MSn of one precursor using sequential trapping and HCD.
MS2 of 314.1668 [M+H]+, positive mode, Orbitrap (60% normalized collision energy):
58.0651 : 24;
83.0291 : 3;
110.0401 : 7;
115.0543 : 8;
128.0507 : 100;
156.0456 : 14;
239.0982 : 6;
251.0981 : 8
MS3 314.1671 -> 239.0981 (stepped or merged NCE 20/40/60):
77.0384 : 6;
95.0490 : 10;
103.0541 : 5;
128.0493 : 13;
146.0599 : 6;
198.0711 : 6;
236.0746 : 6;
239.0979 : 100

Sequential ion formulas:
C18H21FN3O+ -(C3H9NO)-> C15H12FN2+
{"formula": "C18H20FN3O", "smiles": "CCN1CCc2c(cccc2NC(=O)c2ccc(F)c(C)n2)C1"}
